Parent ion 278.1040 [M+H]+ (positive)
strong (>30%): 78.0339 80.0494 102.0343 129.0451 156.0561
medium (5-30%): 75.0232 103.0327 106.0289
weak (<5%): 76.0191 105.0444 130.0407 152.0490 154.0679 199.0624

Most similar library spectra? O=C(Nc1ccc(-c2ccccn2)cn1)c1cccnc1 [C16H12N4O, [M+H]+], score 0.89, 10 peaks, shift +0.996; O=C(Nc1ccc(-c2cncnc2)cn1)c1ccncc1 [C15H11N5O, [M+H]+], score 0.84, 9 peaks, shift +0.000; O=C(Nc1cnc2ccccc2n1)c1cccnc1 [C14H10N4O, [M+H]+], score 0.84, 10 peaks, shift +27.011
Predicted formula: C15H11N5O
Fragment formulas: 199.0624 C10H7N4O+, 156.0561 C9H6N3+, 106.0289 C6H4NO+, 80.0494 C5H6N+, 78.0339 C5H4N+, 76.0191 C5H2N+
DBE: 13
Functional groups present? amide; pyridine; pyrimidine
SMILES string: O=C(Nc1ccc(-c2cncnc2)cn1)c1cccnc1
MS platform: Bruker timsTOF Pro 2
CE: 60 eV
Collision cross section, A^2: 169.1
